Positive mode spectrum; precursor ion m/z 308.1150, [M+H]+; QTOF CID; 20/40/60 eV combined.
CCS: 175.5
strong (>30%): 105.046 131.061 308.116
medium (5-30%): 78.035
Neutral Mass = 307.1069
Fragments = 131.061 C8H7N2+; 105.046 C6H5N2+
Formula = C16H13N5O2
Groups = nitrile, pyridine, imidazole, pyrimidine
Name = 1-cyclopropyl-3-({imidazo[1,2-a]pyridin-2-yl}methyl)-2,4-dioxo-1,2,3,4-tetrahydropyrimidine-5-carbonitrile
Smiles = N#Cc1cn(C2CC2)c(=O)n(Cc2cn3ccccc3n2)c1=O
